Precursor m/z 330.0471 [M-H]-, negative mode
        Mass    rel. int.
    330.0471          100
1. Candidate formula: C16H14ClN3OS
2. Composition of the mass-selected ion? C16H13ClN3OS-
3. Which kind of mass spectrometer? Orbitrap ID-X
4. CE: NCE 20%
